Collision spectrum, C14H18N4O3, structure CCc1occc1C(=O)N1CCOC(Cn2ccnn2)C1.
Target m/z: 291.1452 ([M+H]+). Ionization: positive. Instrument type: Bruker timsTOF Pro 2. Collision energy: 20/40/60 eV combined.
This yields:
```text
123.0450; 100.0 C7H7O2+
108.0214; 7.3
222.1131; 5.6 C12H16NO3+
291.1460; 4.1 C14H19N4O3+
80.0267; 2.8
95.0504; 2.7 C6H7O+
```
